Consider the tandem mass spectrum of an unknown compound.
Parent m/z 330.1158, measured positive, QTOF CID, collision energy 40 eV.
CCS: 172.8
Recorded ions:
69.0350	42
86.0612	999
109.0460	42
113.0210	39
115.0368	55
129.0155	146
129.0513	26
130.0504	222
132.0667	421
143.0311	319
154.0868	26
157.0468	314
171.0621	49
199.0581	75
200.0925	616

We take [M+H]+, so the intact neutral weighs 330.1158 - 1.0073 = 329.1085 Da.
Mass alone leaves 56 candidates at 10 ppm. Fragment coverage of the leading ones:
C8H17F2N7O3S +1.1 ppm, 100%
C15H17F2NO5 +3.2 ppm, 100%
C13H14F3N5O2 -4.4 ppm, 100%
Both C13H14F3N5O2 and C15H17F2NO5 rationalize the MS/MS pattern to the same extent, and the correct formula is C15H17F2NO5 (+3.2 ppm, RDBE 7).
Proposed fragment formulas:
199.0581 C10H9F2O2+, loss of C5H9NO3
171.0621 C9H9F2O+, loss of C6H9NO4
157.0468 C8H7F2O+, loss of C7H11NO4
143.0311 C7H5F2O+, loss of C8H13NO4
132.0667 C5H10NO3+, loss of C10H8F2O2
130.0504 C5H8NO3+, loss of C10H10F2O2
129.0155 C6H3F2O+, loss of C9H15NO4
115.0368 C6H5F2+, loss of C9H13NO5
86.0612 C4H8NO+, loss of C11H10F2O4
Bond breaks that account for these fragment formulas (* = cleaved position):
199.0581 *C(=O)CCCOc1ccc(F)cc1F
171.0621 *CCCOc1ccc(F)cc1F
157.0468 *CCOc1ccc(F)cc1F
143.0311 *COc1ccc(F)cc1F
Our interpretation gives 4-[4-(2,4-difluorophenoxy)butanoyl]morpholine-3-carboxylic acid (C15H17F2NO5): O=C(O)C1COCCN1C(=O)CCCOc1ccc(F)cc1F
